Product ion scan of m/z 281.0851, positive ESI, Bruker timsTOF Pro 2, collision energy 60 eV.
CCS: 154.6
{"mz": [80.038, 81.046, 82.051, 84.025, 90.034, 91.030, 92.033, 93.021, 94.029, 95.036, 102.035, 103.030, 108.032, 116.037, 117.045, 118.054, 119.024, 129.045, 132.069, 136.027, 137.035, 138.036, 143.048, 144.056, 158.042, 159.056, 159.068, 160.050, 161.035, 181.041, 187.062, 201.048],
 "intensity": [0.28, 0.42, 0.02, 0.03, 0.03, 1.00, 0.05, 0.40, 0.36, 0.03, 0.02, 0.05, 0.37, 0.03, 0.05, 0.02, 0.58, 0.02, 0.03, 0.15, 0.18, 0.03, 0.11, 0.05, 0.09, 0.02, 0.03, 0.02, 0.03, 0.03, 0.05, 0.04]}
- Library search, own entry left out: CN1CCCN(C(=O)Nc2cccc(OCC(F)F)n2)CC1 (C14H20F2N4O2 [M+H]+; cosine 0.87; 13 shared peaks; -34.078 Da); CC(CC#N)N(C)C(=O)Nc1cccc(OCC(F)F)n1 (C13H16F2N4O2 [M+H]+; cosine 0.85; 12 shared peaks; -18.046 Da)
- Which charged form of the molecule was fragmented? [M+H]+
- If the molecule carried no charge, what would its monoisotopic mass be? 280.0772
- Which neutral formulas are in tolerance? C12H10F2N4O2 (+2.3 ppm), C13H19Cl2FO (-6.7 ppm), C8H17N4O3PS (+6.9 ppm); 36 CHNOPSFCl formulas within 10 ppm
- Which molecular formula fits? C12H10F2N4O2
- Assign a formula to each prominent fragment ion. 137.035 C6H5N2O2+; 136.027 C6H4N2O2+; 119.024 C6H3N2O+; 108.032 C5H4N2O+; 94.029 C5H4NO+
- What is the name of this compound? N-[6-(2,2-difluoroethoxy)pyridin-2-yl]pyridazine-4-carboxamide
- Resolved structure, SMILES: O=C(Nc1cccc(OCC(F)F)n1)c1ccnnc1
